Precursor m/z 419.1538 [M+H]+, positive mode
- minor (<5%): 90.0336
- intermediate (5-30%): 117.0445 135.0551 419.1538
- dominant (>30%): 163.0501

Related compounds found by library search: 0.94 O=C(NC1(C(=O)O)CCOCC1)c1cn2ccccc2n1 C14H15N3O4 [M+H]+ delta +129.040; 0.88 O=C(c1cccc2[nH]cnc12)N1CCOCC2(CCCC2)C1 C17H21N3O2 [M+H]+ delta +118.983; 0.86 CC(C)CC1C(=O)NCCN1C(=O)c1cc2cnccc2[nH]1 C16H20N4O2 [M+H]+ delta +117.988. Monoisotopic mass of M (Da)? 418.1463. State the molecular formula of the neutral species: C23H22N4O2S. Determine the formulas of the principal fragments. 117.0445 C7H5N2+. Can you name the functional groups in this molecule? amide, methoxy, benzene ring, pyridine, piperidine, imidazole, thiazole. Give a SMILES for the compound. COc1ccccc1-c1csc(C2CCN(C(=O)c3cn4ccccc4n3)CC2)n1. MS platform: Orbitrap ID-X. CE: NCE 20/45/60 merged.
